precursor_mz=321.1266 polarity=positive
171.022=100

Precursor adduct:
[M+H]+
Formula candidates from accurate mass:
C16H20N2O3S (-0.4 ppm), C16H17F5O (-2.0 ppm), C11H21ClN6OS (+2.2 ppm), C24H16O (-2.5 ppm), C9H20N8OS2 (-2.6 ppm); 30 CHNOPSFCl formulas within 5 ppm
Proposed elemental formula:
C16H20N2O3S
Identify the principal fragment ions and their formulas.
171.022 C6H7N2O2S+
Give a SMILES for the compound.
CCCOc1ccc(Cc2c(O)nc(SC)[nH]c2=O)cc1C
MS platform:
Orbitrap ID-X
CE:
NCE 15
